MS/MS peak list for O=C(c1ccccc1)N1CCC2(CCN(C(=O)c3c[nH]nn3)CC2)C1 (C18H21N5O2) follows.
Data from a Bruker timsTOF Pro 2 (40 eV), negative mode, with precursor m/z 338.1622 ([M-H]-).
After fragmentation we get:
strong (>30%): 120.0454 [C7H6NO-] 200.1086 [C13H14NO-] 338.1641 [C18H20N5O2-]
medium (5-30%): 94.0657 [C6H8N-] 146.0612 [C9H8NO-] 255.1507 [C16H19N2O-] 311.1524 [C17H19N4O2-]
weak (<5%): 283.1472
CCS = 190.0
